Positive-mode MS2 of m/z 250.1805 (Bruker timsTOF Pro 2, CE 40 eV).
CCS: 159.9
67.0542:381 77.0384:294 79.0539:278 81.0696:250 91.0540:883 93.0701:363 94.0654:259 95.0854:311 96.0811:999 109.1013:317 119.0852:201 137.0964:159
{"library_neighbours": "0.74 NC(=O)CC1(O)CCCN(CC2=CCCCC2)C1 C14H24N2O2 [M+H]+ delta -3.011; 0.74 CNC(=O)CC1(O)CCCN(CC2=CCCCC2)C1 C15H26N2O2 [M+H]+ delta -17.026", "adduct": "[M+H]+", "neutral_mass": "249.1729", "formula": "C15H23NO2", "precursor_ion": "C15H24NO2+", "smiles": "C1C(O)C2(CC2)CN1C(=O)C1CC12CCCCC2"}
